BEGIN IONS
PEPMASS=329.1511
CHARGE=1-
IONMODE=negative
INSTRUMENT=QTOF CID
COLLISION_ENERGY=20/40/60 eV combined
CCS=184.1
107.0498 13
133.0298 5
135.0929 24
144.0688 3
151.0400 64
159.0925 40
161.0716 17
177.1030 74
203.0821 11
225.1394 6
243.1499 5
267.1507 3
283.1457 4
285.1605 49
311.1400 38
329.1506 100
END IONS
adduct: [M-H]-
neutral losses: H2O (water) to 311.1400, CO2 (carbon dioxide) to 285.1605
formula: C18H22N2O4
smiles: CC(=O)Nc1c(C)ccc(NC(=O)C2CC=CCC2C(=O)O)c1C
